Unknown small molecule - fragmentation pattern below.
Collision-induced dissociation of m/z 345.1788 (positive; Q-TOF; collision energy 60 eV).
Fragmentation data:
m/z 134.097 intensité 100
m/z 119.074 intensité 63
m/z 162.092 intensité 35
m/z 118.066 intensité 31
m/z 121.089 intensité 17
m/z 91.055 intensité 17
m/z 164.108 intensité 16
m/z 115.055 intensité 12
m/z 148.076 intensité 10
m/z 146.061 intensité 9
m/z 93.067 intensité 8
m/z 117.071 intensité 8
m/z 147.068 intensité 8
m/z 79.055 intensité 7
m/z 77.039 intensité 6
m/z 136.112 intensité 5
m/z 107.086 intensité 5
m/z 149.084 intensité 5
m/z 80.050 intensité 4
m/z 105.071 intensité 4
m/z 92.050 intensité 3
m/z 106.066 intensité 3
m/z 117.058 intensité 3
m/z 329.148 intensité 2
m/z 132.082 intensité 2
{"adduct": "[M+H]+", "formula": "C17H23F3N2O2", "smiles": "O=C(c1ccc(C(C)C)nc1C)N1CCC(CO)(C(F)(F)F)CC1", "name": "{1-[2-methyl-6-(propan-2-yl)pyridine-3-carbonyl]-4-(trifluoromethyl)piperidin-4-yl}methanol"}
